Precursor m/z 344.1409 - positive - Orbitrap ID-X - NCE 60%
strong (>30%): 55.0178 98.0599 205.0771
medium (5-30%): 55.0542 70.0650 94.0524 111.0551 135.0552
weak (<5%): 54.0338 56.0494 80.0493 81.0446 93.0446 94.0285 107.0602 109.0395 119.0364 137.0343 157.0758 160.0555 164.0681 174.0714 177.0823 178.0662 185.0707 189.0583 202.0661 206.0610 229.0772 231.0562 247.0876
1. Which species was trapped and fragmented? [M+H]+
2. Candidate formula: C18H18FN3O3
3. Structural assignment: O=C(CC1CCCC(=O)N1)Nc1ccc(Oc2ccccc2F)nc1
